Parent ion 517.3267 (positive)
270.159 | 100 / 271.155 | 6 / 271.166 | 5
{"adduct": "[2M+Na]+", "formula": "C14H21N3O", "fragments": "270.159 C14H21N3NaO+", "instrument": "Bruker timsTOF Pro 2", "collision_energy": "stepped 20/40/60 eV", "ccs": "235.3"}
